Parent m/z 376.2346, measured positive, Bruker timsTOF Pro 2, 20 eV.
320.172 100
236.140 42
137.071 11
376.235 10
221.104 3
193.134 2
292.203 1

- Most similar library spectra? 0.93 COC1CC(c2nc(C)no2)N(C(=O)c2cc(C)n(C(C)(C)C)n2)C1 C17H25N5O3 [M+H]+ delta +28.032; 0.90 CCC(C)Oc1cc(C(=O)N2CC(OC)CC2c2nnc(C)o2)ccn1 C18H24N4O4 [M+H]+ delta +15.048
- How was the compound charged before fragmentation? [M+H]+
- Candidate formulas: C19H29N5O3 (+0.8 ppm), C19H37NO2S2 (+2.0 ppm), C19H32ClF2N3 (+5.4 ppm), C17H28F3N5O (+7.3 ppm); 27 CHNOPSFCl formulas within 10 ppm
- What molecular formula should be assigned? C19H29N5O3
- Label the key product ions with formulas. 320.172 C15H22N5O3+; 236.140 C12H18N3O2+; 137.071 C7H9N2O+
- Structure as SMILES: COC1CC(c2nnc(C)o2)N(C(=O)c2cc(C(C)C)n(C(C)(C)C)n2)C1
